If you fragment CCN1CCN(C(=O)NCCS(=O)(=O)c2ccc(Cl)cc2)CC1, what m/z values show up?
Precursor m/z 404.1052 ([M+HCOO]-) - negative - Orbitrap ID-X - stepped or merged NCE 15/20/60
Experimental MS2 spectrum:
- Major [over 30%]: 44.9978
- Moderate [5 to 30%]: 174.9622, 188.9778, 358.0997
- Minor [up to 5%]: 61.9879, 63.9619
